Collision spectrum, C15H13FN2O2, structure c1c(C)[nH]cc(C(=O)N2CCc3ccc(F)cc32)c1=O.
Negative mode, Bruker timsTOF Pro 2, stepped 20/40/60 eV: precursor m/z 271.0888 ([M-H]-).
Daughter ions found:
mass;Intensity
107.0383;0.03
108.0459;0.07
134.0418;0.78
136.0573;0.36
251.0830;0.06
271.0891;1.00
Collision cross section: 161.0
